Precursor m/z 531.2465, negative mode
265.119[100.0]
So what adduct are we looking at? [2M-H]-. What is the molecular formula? C13H18N2O4. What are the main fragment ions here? 265.119 C13H17N2O4-. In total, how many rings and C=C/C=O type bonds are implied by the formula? 6. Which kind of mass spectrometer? Bruker timsTOF Pro 2. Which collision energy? 20 eV. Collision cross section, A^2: 226.8.
